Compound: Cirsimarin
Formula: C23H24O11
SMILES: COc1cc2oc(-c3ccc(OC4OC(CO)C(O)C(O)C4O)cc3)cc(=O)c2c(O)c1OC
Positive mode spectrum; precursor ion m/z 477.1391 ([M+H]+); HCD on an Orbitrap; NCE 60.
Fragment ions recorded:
Strong (> 30 %): 254.057	282.053	315.087. Medium (5–30 %): 226.063	300.063. Weak (≤ 5 %): 119.049	136.015	299.056.
